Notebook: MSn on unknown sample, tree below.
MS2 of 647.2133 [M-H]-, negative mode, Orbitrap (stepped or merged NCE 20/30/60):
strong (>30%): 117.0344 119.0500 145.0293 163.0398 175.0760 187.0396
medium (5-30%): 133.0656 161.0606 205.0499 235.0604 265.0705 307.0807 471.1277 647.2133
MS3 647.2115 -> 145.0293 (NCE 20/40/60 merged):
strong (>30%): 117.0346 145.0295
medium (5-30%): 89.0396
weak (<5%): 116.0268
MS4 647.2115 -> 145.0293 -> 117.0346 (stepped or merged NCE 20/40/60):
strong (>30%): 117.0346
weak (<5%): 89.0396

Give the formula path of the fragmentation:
C35H35O12- -(C26H30O10)-> C9H5O2- -(CO)-> C8H5O-
Determine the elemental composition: C35H36O12. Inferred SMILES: CC1CC(OC2OC(COC(=O)C=Cc3ccc(O)cc3)C(OC(=O)C=Cc3ccc(O)cc3)C(O)C2O)Cc2cc(O)cc(O)c21. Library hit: feroxin B.
